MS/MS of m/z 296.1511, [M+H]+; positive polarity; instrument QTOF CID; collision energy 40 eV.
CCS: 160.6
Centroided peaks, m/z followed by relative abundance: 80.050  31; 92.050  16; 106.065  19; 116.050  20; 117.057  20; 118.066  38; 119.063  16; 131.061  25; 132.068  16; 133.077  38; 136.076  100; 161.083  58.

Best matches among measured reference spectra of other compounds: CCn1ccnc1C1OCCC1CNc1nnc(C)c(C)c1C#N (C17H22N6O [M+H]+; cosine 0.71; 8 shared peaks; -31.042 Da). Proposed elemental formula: C16H17N5O. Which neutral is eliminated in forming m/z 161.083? C8H9NO. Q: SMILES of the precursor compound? c1cccn1CCCC(=O)Nc1ccccc1-n1ccnn1.
